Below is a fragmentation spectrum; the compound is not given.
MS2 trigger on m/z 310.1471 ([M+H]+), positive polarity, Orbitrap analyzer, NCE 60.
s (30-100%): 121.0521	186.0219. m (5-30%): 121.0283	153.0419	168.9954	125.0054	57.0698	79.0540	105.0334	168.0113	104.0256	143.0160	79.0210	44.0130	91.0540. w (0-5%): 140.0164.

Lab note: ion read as [M+H]+, so M = 310.1471 - 1.0073 = 309.1398 Da.
14 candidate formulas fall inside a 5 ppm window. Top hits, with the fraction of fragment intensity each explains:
C16H23NO3S -0.1 ppm, 100%
C14H17F2N5O -0.9 ppm, 69%
C10H24N5O2PS +3.2 ppm, 56%
C9H20FN7O2S +4.9 ppm, 60%
Alternative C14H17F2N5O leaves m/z 168.9954 unexplained; C16H23NO3S annotates it as C7H5O3S+.
Best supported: C16H23NO3S, mass error -0.1 ppm, RDBE 6.
The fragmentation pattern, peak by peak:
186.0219 C7H8NO3S+, loss of C9H16
168.9954 C7H5O3S+, loss of C9H19N
168.0113 C7H6NO2S+, loss of C9H18O
125.0054 C6H5OS+, loss of C10H19NO2
121.0521 C7H7NO+, loss of C9H17O2S
105.0334 C7H5O+, loss of C9H19NO2S; benzoyl
104.0256 C7H4O+, loss of C9H20NO2S
79.0540 C6H7+, loss of C10H17NO3S
57.0698 C4H9+, loss of C12H15NO3S; butyl cation
Substructure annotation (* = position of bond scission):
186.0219 *NC(=O)c1ccc(S(*)(=O)=O)cc1
168.9954 *C(=O)c1ccc(S(*)(=O)=O)cc1
121.0521 *NC(=O)c1ccc(*)cc1
105.0334 *C(=O)c1ccc(*)cc1
This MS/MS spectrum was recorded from CC(C)(C)NC(=O)c1ccc(S(=O)(=O)C2CCCC2)cc1, which has the formula C16H23NO3S.
